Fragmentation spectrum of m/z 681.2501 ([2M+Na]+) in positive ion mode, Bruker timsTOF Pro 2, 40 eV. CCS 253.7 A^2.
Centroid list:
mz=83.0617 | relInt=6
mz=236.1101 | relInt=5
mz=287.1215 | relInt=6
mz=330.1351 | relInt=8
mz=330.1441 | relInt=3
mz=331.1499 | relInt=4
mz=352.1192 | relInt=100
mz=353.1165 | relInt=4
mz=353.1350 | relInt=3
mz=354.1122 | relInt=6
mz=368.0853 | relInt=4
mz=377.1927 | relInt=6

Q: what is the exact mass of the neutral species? 329.1310
Molecular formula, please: C16H19N5OS
What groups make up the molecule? tertiary amine; thiophene
Annotated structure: CCc1nnc2n1CCN(Cc1nc(-c3ccsc3)oc1C)C2
